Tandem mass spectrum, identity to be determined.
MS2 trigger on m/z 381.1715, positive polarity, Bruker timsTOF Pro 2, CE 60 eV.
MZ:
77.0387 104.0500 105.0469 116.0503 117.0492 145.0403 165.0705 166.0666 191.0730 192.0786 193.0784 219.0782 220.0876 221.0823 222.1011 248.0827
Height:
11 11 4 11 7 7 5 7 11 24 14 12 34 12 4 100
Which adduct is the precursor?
[M+H]+
Molecular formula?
C24H20N4O
Enter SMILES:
O=C(Nc1ccc2c(c1)CCC2)c1cn(-c2ccccc2)nc1-c1cccnc1
